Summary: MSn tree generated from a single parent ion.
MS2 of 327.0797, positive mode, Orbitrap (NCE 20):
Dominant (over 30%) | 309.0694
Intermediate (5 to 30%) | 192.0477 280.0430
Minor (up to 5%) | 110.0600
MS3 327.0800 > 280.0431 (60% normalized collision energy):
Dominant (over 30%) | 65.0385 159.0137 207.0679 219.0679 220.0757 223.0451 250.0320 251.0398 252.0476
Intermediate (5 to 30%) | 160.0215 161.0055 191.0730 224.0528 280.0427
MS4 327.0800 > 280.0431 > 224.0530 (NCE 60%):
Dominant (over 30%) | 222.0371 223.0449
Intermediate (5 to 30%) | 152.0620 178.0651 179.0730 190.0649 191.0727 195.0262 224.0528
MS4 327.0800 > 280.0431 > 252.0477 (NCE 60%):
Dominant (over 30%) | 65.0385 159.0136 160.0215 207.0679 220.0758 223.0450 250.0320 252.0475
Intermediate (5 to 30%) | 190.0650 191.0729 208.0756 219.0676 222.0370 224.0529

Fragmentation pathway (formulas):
C17H15N2O3S+ -(CH5NO)-> C16H10NO2S+ -(C2O2)-> C14H10NS+
C17H15N2O3S+ -(CH5NO)-> C16H10NO2S+ -(CO)-> C15H10NOS+
How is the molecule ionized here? [M+H]+. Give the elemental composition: C17H14N2O3S. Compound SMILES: OC(CNc1nc2ccccc2o1)c1ccc(-c2ccco2)s1.
